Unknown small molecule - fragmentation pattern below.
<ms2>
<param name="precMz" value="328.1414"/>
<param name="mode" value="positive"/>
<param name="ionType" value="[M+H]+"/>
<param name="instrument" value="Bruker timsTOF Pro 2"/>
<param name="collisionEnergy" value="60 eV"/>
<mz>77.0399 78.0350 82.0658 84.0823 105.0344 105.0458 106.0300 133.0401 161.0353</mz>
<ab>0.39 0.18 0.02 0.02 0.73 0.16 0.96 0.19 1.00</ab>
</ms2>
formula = C16H17N5O3
smiles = C1CC(c2nc(C)no2)CCN1C(=O)c1cc(-c2ccco2)[nH]n1
